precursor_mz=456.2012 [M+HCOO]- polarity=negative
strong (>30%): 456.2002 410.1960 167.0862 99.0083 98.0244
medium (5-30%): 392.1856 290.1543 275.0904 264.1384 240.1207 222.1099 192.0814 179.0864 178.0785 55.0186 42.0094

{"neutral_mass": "411.2046", "formula": "C24H29NO5", "rdbe": "11", "class": "Benzenoids > Benzene and substituted derivatives > Biphenyls and derivatives", "groups": "carboxylic acid; ester; amide; benzene ring", "smiles": "CCOC(=O)C(C)CC(Cc1ccc(-c2ccccc2)cc1)NC(=O)CCC(=O)O", "name": "Sacubitril", "instrument": "Orbitrap ID-X", "collision_energy": "NCE 20/45/60 merged"}
